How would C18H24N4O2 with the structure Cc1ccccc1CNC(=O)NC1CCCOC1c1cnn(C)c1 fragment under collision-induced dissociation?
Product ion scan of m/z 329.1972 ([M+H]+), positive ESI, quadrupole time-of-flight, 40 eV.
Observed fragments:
83.050 = 6
83.061 = 5
95.061 = 46
100.077 = 3
105.070 = 21
109.040 = 3
109.077 = 7
121.077 = 5
123.056 = 3
123.080 = 4
123.092 = 3
124.077 = 2
135.092 = 4
137.072 = 25
138.092 = 3
147.092 = 3
164.119 = 10
165.103 = 100
182.130 = 4
